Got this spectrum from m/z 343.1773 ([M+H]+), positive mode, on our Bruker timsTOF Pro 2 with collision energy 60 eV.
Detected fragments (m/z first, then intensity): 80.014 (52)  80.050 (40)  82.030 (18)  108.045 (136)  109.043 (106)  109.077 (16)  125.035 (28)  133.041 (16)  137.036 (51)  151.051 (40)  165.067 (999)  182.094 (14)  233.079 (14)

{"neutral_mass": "342.1692", "precursor_ion": "C18H23N4O3+", "formula": "C18H22N4O3", "rdbe": "10", "groups": "amide, pyridine, pyrazole", "smiles": "Cc1c(C(=O)NCc2ccc(OCC3CC3)nc2)nn2c1OCCC2", "name": "N-{[6-(cyclopropylmethoxy)pyridin-3-yl]methyl}-3-methyl-5H,6H,7H-pyrazolo[3,2-b][1,3]oxazine-2-carboxamide"}
